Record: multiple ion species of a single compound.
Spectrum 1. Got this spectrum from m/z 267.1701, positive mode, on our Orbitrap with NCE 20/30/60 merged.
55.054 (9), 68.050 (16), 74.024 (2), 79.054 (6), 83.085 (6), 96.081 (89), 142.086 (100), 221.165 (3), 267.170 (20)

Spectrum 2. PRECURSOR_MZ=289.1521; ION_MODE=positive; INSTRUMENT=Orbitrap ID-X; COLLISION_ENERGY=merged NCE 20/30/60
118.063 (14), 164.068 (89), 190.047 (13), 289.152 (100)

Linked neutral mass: 266.1628 from 267.1701 as [M+H]+; 266.1629 from 289.1521 as [M+Na]+
1. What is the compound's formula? C14H22N2O3
2. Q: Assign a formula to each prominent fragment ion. from the [M+H]+ precursor, 142.086 C7H12NO2+, 96.081 C6H10N+, 83.085 C6H11+, 68.050 C4H6N+, 55.054 C4H7+
3. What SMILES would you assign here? C1CCC(NC(=O)N2C3CCC(C3)C2C(=O)O)CC1
